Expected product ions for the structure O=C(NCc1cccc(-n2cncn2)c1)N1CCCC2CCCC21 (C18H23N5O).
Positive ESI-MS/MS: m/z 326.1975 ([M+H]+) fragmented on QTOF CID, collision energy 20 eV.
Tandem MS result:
mz <- c(67.055, 109.102, 126.128, 152.108, 201.078, 326.198)
intensity <- c(2, 10, 100, 7, 18, 93)
